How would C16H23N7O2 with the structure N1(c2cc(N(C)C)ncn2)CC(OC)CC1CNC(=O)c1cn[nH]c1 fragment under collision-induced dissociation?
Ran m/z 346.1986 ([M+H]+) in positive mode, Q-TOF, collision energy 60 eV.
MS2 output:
163.0985  100.0 <C8H11N4+>
203.1301  55.9 <C11H15N4+>
95.0245  53.3 <C4H3N2O+>
235.1565  37.7 <C12H19N4O+>
151.0987  36.2 <C7H11N4+>
95.0610  36.0
179.0938  33.3 <C8H11N4O+>
123.0746  18.3
162.0936  14.4
139.0983  14.1 <C6H11N4+>
109.0639  12.6
136.0873  12.0 <C7H10N3+>
82.0654  9.7 <C5H8N+>
189.1144  8.7 <C10H13N4+>
149.0830  8.4 <C7H9N4+>
177.1140  8.3 <C9H13N4+>
Ion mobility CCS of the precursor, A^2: 186.2
